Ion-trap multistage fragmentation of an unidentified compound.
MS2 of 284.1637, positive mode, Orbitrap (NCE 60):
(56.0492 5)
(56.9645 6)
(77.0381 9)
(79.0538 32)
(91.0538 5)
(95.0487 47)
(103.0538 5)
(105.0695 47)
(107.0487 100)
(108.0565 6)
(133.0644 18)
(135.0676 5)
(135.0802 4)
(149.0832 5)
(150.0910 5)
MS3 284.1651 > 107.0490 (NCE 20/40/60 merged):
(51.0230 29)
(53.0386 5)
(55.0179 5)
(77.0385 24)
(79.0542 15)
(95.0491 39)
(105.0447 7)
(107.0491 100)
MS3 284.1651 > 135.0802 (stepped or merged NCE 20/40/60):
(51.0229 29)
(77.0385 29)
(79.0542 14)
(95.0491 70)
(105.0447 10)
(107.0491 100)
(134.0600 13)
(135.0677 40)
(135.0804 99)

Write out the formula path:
C18H22NO2+ -(C11H15NO)-> C7H7O+
C18H22NO2+ -(C9H11NO)-> C9H11O+
1. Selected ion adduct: [M+H-H2O]+
2. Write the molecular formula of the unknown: C18H23NO3
3. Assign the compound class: Phenylpropanes
4. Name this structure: isoxsuprine
5. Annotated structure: CC(COc1ccccc1)NC(C)C(O)c1ccc(O)cc1
